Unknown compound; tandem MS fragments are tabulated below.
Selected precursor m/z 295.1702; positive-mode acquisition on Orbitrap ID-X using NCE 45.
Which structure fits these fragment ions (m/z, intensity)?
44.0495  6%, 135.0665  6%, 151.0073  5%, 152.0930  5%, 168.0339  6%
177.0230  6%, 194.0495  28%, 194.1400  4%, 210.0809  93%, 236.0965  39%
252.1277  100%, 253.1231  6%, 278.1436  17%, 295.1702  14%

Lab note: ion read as [M+H]+, so M = 295.1702 - 1.0073 = 294.1629 Da.
10 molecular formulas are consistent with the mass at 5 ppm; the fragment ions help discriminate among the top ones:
C14H28Cl2N2 -0.1 ppm, 94%
C13H22N6S +0.9 ppm, 100%
C12H24ClFN4O +2.2 ppm, 92%
best_formula=C13H22N6S ppm_error=+0.9 rdbe=6
Interpretation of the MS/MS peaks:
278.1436 C13H20N5S+, loss of ammonia (H3N)
252.1277 C11H18N5S+, loss of C2H5N
236.0965 C10H14N5S+, loss of C3H9N
210.0809 C8H12N5S+, loss of C5H11N
194.0495 C7H8N5S+, loss of C6H15N
177.0230 C7H5N4S+, loss of C6H18N2
44.0495 C2H6N+, loss of C11H17N5S
The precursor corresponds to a C13H22N6S species with structure CCCNc1nc(SCCC)nc2c1cnn2CCN.
